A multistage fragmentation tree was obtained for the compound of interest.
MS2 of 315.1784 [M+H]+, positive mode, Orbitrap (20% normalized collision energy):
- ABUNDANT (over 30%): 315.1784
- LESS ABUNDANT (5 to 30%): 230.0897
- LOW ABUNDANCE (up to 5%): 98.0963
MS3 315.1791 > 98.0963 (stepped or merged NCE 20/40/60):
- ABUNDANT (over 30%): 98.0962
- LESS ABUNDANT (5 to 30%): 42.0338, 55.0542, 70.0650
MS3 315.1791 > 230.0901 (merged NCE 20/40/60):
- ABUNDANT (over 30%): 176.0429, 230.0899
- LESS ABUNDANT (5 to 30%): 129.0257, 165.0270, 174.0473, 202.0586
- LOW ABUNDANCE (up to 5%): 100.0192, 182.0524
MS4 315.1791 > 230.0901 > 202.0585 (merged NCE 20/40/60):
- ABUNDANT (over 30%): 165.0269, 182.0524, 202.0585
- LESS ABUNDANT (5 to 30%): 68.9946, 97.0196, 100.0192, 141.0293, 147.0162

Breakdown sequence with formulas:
C15H22F3N4+ -(C9H10F3N3)-> C6H12N+
C15H22F3N4+ -(C5H11N)-> C10H11F3N3+ -(C2H4)-> C8H7F3N3+
{"formula": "C15H21F3N4", "smiles": "FC(F)(F)c1ccnc(N2CCC(N3CCCCC3)CC2)n1"}
